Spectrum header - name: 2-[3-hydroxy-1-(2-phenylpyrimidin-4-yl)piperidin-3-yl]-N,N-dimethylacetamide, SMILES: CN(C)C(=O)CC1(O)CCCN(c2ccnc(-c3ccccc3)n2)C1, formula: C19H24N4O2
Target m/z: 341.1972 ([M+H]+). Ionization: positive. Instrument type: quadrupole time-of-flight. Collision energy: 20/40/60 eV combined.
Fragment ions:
124.076 (rel. 10) [C7H10NO+]; 151.087 (rel. 6) [C8H11N2O+]; 152.108 (rel. 4) [C9H14NO+]; 155.061 (rel. 8) [C10H7N2+]; 184.087 (rel. 15) [C11H10N3+]; 198.103 (rel. 10) [C12H12N3+]; 250.134 (rel. 5) [C16H16N3+]; 254.129 (rel. 100) [C15H16N3O+]; 278.129 (rel. 15) [C17H16N3O+]; 323.187 (rel. 7) [C19H23N4O+]; 341.198 (rel. 91) [C19H25N4O2+]
Collision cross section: 186.0
